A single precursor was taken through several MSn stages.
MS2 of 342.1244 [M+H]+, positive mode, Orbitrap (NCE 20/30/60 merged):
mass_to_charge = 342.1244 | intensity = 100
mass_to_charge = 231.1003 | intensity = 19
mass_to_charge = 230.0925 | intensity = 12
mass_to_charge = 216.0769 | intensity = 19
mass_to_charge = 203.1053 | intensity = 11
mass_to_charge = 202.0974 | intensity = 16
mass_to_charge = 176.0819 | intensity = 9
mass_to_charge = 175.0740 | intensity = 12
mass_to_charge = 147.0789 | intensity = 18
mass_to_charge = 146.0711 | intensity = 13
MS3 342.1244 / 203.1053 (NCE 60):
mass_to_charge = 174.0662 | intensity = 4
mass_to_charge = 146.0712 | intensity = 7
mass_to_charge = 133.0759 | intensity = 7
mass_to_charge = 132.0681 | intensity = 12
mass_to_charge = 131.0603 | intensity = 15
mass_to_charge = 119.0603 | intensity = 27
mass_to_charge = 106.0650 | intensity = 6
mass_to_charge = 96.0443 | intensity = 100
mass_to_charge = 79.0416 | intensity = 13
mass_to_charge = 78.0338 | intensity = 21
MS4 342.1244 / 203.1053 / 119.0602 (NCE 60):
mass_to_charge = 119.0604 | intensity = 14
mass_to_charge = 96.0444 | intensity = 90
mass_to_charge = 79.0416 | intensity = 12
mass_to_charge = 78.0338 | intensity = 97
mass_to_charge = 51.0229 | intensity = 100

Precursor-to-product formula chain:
C18H17FN3O3+, minus C7H4FO2 gives C11H13N3O+, minus C4H6NO gives C7H7N2+
Formula: C18H16FN3O3
Translate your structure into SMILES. Cc1nc2ccccn2c(=O)c1NC(=O)C(C)Oc1ccccc1F
